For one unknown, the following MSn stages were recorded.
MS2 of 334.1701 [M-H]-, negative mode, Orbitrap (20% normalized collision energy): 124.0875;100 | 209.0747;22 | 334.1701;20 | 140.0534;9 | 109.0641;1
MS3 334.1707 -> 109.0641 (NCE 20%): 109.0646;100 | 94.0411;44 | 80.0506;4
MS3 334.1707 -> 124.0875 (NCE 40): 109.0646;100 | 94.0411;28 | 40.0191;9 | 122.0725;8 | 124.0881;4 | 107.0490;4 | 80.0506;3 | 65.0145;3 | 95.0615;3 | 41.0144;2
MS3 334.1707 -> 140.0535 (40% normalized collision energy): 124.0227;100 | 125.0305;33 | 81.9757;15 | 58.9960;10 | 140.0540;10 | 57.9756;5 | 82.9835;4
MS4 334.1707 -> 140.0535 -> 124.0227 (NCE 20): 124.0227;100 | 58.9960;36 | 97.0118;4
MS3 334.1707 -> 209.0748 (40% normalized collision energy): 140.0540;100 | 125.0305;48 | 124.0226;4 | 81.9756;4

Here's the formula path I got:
C16H24N5OS- -(C11H17N2OS)-> C5H7N3-
C16H24N5OS- -(C10H14N2OS)-> C6H10N3-
C16H24N5OS- -(C9H14N4O)-> C7H10NS- -(CH4)-> C6H6NS-
C16H24N5OS- -(C6H11N3)-> C10H13N2OS-
Proposed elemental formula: C16H25N5OS
Putative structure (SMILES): CCc1cc(NC(=O)NC(C)c2nc(C(C)(C)C)cs2)n(C)n1
